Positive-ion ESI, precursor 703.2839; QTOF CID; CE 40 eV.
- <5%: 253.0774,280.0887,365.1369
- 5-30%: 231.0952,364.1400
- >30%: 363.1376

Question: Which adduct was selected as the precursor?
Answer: [2M+Na]+
Question: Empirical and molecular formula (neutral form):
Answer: C17H20N6S
Question: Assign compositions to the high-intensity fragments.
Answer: 231.0952 C13H15N2S+
Question: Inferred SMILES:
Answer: c1ccc2nc(C3CCCCN3Cc3nnnn3C3CC3)sc2c1
